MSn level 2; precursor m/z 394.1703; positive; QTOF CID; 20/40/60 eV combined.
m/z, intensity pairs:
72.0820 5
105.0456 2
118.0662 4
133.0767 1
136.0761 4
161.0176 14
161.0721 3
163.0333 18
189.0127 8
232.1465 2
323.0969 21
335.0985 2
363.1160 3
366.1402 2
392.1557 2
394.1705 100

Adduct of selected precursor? [M+H]+
Monoisotopic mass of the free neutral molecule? 393.1623
Give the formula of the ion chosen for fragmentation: C21H24N5OS+
Major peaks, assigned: 363.1160 C19H17N5OS+, 323.0969 C17H15N4OS+, 189.0127 C9H5N2OS+, 163.0333 C8H7N2S+, 161.0721 C9H9N2O+, 161.0176 C8H5N2S+, 118.0662 C8H8N+, 72.0820 C4H10N+
Annotation, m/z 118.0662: C8H8N+
Which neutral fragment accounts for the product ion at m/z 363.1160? C2H7
Give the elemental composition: C21H23N5OS
Compute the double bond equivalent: 13
Does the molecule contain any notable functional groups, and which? amide, tertiary amine, aniline nitrogen, benzene ring, pyridine, piperazine, thiazole
Structural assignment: CCN1CCN(c2cccc(NC(=O)c3cnc(-c4ccncc4)s3)c2)CC1
